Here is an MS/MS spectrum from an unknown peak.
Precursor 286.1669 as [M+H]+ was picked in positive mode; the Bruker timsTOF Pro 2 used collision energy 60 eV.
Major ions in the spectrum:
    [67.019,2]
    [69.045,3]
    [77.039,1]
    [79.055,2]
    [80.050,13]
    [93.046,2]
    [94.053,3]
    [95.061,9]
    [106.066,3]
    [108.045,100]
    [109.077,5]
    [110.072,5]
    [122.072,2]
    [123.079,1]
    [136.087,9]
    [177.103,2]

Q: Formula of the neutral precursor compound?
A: C15H19N5O
Q: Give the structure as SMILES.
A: Cc1nccc(N2CCN(C(=O)c3cc[nH]c3C)CC2)n1
